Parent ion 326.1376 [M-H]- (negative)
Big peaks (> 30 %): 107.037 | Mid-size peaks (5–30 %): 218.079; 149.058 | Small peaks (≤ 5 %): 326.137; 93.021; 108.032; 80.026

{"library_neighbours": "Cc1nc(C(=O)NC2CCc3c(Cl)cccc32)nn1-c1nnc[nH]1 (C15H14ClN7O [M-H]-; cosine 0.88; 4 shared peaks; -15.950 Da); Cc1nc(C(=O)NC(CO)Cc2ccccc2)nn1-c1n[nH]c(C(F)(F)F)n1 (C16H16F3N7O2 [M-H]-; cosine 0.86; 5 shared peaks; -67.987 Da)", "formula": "C15H17N7O2", "name": "N-(1-hydroxy-3-phenylpropan-2-yl)-5-methyl-1-(4H-1,2,4-triazol-3-yl)-1H-1,2,4-triazole-3-carboxamide", "smiles": "Cc1nc(C(=O)NC(CO)Cc2ccccc2)nn1-c1nnc[nH]1", "instrument": "Bruker timsTOF Pro 2", "collision_energy": "40 eV", "ccs": "181.0"}
